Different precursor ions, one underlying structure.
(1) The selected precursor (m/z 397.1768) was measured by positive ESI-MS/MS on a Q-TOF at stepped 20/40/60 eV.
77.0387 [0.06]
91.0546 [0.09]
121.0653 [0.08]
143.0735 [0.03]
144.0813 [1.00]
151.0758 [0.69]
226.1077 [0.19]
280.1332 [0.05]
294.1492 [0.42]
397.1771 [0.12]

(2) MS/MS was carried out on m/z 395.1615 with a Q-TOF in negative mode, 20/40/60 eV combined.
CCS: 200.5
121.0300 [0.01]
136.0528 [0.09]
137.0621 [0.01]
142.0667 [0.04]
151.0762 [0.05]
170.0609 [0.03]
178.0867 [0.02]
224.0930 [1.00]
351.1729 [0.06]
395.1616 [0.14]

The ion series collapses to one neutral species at 396.1695 from 397.1768 as [M+H]+, 396.1688 from 395.1615 as [M-H]-.
Which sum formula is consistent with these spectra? C22H24N2O5. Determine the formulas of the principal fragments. from the [M+H]+ precursor, 226.1077 C11H16NO4+; 151.0758 C9H11O2+; 144.0813 C10H10N+; 121.0653 C8H9O+; 91.0546 C7H7+. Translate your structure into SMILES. c1cc(C)c2c(CC(=O)N(CC(=O)O)Cc3cc(OC)cc(OC)c3)c[nH]c2c1.
